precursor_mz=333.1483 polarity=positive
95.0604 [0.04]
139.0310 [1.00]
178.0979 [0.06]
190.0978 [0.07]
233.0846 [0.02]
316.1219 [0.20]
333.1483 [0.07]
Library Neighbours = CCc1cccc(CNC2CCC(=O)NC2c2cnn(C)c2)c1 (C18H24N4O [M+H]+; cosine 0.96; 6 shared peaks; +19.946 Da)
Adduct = [M+H]+
Neutral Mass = 332.1404
Formula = C17H21ClN4O
Precursor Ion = C17H22ClN4O+
Fragments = 316.1219 C17H19ClN3O+, 190.0978 C10H12N3O+, 139.0310 C8H8Cl+
Rdbe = 9
Groups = lactam, secondary amine, benzene ring, pyrazole, aryl chloride
Smiles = Cc1cc(Cl)ccc1CNC1CCC(=O)NC1c1ccnn1C
Instrument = Orbitrap ID-X
Collision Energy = 15% (normalized)
